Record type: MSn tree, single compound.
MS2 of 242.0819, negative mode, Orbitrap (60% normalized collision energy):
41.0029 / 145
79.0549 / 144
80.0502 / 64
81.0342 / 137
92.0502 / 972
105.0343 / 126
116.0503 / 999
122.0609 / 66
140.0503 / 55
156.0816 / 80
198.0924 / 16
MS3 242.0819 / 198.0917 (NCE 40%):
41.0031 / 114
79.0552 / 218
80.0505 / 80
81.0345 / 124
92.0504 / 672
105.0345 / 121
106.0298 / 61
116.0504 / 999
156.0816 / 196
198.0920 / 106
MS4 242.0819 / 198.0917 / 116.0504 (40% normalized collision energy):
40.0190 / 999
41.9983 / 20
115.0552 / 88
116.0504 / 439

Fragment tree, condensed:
C14H12NO3-, minus CO2 gives C13H12NO-, minus C5H6O gives C8H6N-
{"adduct": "[M-H]-", "formula": "C14H13NO3", "smiles": "Cc1cc(=O)n(-c2ccccc2)c(C)c1C(=O)O", "name": "2,4-dimethyl-6-oxo-1-phenyl-1,6-dihydropyridine-3-carboxylic acid"}
